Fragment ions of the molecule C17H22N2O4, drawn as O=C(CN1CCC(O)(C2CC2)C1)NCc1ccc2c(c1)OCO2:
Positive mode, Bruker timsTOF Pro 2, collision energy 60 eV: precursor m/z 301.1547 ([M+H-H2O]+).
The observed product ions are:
67.0551/2;77.0391/77;79.0545/18;80.0500/8;82.0656/4;91.0552/14;93.0585/2;93.0709/6;94.0659/6;105.0344/23;106.0643/2;108.0813/11;122.0968/12;135.0450/100
Ion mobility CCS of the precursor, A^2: 178.6
